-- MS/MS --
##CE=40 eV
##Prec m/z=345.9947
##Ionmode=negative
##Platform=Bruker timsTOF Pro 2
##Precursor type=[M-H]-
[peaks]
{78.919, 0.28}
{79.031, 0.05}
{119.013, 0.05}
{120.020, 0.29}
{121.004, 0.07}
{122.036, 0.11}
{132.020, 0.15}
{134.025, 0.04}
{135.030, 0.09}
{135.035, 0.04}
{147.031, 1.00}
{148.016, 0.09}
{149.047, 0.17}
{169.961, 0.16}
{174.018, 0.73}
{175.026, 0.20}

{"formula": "C13H10BrN5O2", "smiles": "n1cnc(=O)c2c[nH]n(CC(=O)Nc3ccc(Br)cc3)c1-2"}
